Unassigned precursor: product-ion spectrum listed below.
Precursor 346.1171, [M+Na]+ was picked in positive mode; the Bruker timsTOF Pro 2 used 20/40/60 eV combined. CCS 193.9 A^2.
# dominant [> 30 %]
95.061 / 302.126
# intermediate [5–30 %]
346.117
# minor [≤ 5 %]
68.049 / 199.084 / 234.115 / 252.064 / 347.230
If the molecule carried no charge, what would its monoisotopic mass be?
323.1270
Which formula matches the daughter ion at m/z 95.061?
C5H7N2+
Neutral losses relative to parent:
CO2 (carbon dioxide) to 302.126
What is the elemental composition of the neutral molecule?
C18H17N3O3
Anyone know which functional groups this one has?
ester, benzene ring, pyrazole
Q: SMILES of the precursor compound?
Cn1cc(COC(=O)c2nc(-c3ccccc3)oc2C2CC2)cn1
